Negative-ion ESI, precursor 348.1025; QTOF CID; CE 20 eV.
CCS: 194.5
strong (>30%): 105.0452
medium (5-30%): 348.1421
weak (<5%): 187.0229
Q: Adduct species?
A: [M-H]-
Q: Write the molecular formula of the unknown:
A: C16H19N3O4S
Q: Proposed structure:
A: COc1ccc(S(=O)(=O)N2CC(NC(=O)c3cc[nH]c3C)C2)cc1
